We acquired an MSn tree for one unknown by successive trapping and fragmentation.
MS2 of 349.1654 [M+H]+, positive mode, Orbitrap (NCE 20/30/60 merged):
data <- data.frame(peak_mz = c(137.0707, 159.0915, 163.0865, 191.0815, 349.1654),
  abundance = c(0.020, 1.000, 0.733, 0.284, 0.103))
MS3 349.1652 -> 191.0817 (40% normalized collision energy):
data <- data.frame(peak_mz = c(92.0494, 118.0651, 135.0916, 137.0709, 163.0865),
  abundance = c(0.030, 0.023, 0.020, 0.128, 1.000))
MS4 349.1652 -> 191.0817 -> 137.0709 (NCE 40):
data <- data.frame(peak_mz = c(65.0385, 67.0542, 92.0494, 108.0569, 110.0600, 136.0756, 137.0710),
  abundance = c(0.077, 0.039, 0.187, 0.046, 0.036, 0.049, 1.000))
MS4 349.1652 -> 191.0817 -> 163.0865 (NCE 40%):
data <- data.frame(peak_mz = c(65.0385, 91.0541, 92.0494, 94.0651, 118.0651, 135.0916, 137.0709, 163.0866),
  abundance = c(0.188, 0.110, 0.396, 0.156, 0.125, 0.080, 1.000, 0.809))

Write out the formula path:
C20H21N4O2+ -(C10H10N2)-> C10H11N2O2+ -(C3H2O)-> C7H9N2O+
C20H21N4O2+ -(C10H10N2)-> C10H11N2O2+ -(CO)-> C9H11N2O+
{"formula": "C20H20N4O2", "smiles": "Cc1cc(NC(=O)C(C)n2nc3c(cc2=O)CCC3)c2ccccc2n1"}
